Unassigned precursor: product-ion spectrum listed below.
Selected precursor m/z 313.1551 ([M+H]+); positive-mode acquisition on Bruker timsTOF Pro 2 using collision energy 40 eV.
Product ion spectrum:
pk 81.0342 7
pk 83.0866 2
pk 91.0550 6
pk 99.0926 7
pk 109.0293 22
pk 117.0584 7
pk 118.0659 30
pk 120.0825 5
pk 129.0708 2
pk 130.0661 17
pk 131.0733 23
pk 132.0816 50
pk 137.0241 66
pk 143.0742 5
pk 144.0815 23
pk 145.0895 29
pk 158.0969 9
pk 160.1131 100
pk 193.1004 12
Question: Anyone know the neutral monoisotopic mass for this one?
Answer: 312.1474
Question: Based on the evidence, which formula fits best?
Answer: C18H20N2O3
Question: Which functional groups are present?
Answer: amide, phenol, aniline nitrogen, benzene ring
Question: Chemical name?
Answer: 3,5-dihydroxy-N-[(1-methyl-1,2,3,4-tetrahydroquinolin-4-yl)methyl]benzamide
Question: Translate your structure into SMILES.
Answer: CN1CCC(CNC(=O)c2cc(O)cc(O)c2)c2ccccc21
